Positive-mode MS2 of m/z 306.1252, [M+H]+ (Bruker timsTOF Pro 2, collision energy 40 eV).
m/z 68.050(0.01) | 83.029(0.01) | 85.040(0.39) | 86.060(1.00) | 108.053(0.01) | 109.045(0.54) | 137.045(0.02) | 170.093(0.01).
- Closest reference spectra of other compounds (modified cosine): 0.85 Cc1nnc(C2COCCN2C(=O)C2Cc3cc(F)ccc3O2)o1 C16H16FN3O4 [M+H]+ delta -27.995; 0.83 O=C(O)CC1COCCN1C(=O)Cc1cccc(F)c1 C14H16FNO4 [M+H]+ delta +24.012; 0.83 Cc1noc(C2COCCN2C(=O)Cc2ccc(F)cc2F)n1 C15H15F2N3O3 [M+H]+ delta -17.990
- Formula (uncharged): C15H16FN3O3
- Substructures: amide; benzene ring; morpholine; aryl fluoride
- SMILES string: Cc1nnc(C2COCCN2C(=O)Cc2ccc(F)cc2)o1
- Which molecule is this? 2-(4-fluorophenyl)-1-[3-(5-methyl-1,3,4-oxadiazol-2-yl)morpholin-4-yl]ethan-1-one
